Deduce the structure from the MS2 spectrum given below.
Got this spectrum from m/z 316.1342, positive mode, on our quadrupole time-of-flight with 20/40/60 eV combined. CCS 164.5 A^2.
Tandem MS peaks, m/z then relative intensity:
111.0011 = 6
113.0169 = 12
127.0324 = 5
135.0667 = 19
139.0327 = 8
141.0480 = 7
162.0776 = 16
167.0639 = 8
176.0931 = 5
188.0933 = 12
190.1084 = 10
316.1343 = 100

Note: [M+H]+ assumed; M = 316.1342 - 1.0073 = 315.1269 Da.
Candidates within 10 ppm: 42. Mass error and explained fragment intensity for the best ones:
C14H17N7S +1.0 ppm, 100%
C11H18FN7OS -2.6 ppm, 100%
C13H22ClN5S -4.8 ppm, 89%
Equal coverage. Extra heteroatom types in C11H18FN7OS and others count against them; C14H17N7S stands (+1.0 ppm, RDBE 10).
Given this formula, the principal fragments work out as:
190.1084 C9H12N5+, loss of C5H6N2S
188.0933 C9H10N5+, loss of C5H8N2S
162.0776 C7H8N5+, loss of C7H10N2S
135.0667 C6H7N4+, loss of C8H11N3S
113.0169 C4H5N2S+, loss of C10H13N5
Fragment-to-structure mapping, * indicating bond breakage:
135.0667 *c1ccc2nnc(C)n2n1
Best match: Cc1nnc2ccc(N3CCCN(c4nccs4)CC3)nn12 [C14H17N7S]
